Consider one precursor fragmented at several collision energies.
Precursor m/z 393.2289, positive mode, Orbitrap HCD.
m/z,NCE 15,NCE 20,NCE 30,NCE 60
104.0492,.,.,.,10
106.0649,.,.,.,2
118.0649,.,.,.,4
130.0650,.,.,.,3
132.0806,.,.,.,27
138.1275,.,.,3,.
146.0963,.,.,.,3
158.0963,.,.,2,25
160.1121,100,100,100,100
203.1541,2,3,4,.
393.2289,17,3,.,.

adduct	[M+H]+
formula	C23H28N4O2
smiles	CCn1c(CN(C)C2CCCN(c3ccccc3)C2)nc2cc(C(=O)O)ccc21
